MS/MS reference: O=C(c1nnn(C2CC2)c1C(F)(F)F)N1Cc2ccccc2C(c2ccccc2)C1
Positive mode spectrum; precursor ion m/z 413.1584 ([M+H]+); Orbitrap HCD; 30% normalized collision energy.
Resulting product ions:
91.0542 (5); 115.0353 (5); 115.0541 (15); 117.0573 (3); 130.0462 (4); 130.0652 (3); 132.0806 (2); 135.0416 (2); 148.0369 (2); 150.0160 (33); 150.0524 (11); 158.0411 (2); 176.0319 (6); 178.0475 (9); 178.0778 (9); 179.0855 (5); 191.0856 (3); 193.1011 (72); 206.0966 (3); 208.1120 (100)
